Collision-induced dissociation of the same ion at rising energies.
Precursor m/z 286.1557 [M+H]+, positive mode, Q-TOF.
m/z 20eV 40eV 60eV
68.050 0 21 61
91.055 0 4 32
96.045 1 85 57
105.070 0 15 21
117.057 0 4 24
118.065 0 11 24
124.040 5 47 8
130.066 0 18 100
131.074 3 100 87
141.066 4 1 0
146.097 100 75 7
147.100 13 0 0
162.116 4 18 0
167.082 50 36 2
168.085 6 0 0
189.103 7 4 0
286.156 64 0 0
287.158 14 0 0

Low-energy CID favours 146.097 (C10H12N+), whereas high-energy CID favours 130.066 (C9H8N+).
Q: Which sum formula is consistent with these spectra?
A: C16H19N3O2
Q: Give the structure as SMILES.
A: Cc1nc(C)c(C(=O)N2CCN(C)c3ccccc3C2)o1
